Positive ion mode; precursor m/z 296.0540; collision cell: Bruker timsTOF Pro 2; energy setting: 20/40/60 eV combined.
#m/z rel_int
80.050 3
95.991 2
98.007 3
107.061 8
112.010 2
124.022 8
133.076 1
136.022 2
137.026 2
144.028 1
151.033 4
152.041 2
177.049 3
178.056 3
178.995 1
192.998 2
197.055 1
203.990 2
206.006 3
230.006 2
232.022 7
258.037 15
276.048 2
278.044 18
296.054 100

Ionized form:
[M+H]+
Which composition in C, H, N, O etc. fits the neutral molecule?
C9H14FN3O3S2
Peak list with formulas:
278.044 C9H13FN3O2S2+; 258.037 C9H12N3O2S2+; 151.033 C7H7N2S+
Determine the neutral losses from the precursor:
H2O (water) to 278.044
Elucidated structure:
Cc1nc(N2CC(F)CC2CO)sc1S(N)(=O)=O
Putative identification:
2-[(2S,4S)-4-fluoro-2-(hydroxymethyl)pyrrolidin-1-yl]-4-methyl-1,3-thiazole-5-sulfonamide
